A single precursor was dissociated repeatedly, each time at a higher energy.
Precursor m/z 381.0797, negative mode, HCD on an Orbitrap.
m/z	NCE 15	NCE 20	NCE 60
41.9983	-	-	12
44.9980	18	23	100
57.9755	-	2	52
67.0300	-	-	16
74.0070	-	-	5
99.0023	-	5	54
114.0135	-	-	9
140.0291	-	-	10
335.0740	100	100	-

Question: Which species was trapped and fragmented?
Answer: [M+HCOO]-
Question: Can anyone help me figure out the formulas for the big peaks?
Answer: 335.0740 C15H16ClN4OS-, 99.0023 C3H3N2S-, 67.0300 C3H3N2-, 41.9983 CNO-
Question: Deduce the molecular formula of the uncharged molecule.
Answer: C15H17ClN4OS
Question: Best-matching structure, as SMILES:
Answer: N1(c2nnc(C)s2)CC(NC(=O)CCc2cccc(Cl)c2)C1
Question: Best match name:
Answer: 3-(3-Chlorophenyl)-N-[1-(5-methyl-1,3,4-thiadiazol-2-yl)azetidin-3-yl]propanamide
